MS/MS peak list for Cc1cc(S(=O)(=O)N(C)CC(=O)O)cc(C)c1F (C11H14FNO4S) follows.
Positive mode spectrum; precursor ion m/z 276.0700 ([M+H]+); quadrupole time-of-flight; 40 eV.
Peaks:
- intense: 103.055; 123.061 [C8H8F+]
- moderate: 77.039 [C6H5+]; 151.067
- faint: 97.045; 102.048; 121.046 [C8H6F+]
Collision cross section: 169.4
